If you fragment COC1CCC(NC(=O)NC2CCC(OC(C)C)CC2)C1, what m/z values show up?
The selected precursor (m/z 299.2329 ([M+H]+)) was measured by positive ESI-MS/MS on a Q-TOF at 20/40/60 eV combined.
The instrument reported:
S, > 30 %:
116.108 [C6H14NO+]; 158.155 [C9H20NO+]; 81.071 [C6H9+]; 239.176 [C13H23N2O2+]; 98.097 [C6H12N+]; 299.234 [C16H31N2O3+]
M, 5–30 %:
207.150 [C12H19N2O+]; 142.087 [C7H12NO2+]; 79.056 [C6H7+]; 84.082 [C5H10N+]; 127.087 [C6H11N2O+]
W, ≤ 5 %:
141.103 [C7H13N2O+]; 77.040 [C6H5+]; 267.207 [C15H27N2O2+]; 99.081 [C6H11O+]; 184.134 [C10H18NO2+]
CCS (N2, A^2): 177.9
